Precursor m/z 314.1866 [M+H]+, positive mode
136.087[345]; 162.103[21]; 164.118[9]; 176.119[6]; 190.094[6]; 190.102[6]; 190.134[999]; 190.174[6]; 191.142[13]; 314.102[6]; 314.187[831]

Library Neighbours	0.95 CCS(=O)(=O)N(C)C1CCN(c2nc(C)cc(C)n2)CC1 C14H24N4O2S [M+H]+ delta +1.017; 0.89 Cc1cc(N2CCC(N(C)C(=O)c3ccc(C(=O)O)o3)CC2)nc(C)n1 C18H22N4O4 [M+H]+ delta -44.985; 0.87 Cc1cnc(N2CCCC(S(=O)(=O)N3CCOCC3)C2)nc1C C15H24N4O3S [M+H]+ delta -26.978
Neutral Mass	313.1790
Formula	C18H23N3O2
Fragments	190.134 C11H16N3+; 136.087 C7H10N3+
Rdbe	9
Smiles	COc1ccc(OC2CCN(c3ncc(C)c(C)n3)CC2)cc1
Instrument	Orbitrap ID-X
Collision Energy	20% (normalized)
